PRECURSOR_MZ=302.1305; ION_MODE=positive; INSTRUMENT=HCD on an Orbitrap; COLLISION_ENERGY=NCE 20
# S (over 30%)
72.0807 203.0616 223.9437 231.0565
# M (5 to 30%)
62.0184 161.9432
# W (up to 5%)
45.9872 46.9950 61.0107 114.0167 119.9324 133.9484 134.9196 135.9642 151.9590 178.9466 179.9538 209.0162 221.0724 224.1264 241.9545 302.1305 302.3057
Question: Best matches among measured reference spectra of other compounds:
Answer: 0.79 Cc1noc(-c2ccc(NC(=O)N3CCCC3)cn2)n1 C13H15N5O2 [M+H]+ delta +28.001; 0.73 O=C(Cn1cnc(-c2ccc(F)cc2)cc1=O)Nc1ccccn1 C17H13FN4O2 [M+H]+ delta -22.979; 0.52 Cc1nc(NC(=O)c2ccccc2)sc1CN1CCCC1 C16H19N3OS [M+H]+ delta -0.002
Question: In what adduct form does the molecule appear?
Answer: [M+H]+
Question: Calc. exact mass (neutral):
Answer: 301.1227
Question: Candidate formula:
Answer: C16H16FN3O2
Question: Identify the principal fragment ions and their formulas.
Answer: 231.0565 C12H8FN2O2+, 203.0616 C11H8FN2O+, 72.0807 C4H10N+
Question: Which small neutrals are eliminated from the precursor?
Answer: C4H9N (pyrrolidine) to 231.0565
Question: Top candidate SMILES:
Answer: O=C(Cn1nc(-c2ccccc2F)ccc1=O)N1CCCC1
